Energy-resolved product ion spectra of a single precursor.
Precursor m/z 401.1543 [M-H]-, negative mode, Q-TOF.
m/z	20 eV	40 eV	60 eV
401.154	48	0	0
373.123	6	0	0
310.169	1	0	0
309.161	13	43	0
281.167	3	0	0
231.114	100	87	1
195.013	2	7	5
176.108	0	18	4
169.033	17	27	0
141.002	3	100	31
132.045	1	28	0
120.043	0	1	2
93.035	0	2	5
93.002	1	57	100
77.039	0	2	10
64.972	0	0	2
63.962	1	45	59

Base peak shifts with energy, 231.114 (C13H15N2O2-) first, then 93.002 (C2H5O2S-) at the top of the ramp.
Fragments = 309.161 C19H21N2O2-, 231.114 C13H15N2O2-, 176.108 C11H14NO-, 169.033 C8H9O2S-, 141.002 C6H5O2S-, 132.045 C8H6NO-, 93.002 C2H5O2S-, 63.962 O2S-
Formula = C21H26N2O4S
Smiles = CCC(C)NC(=O)c1ccc(CNC(=O)c2ccccc2S(=O)(=O)CC)cc1
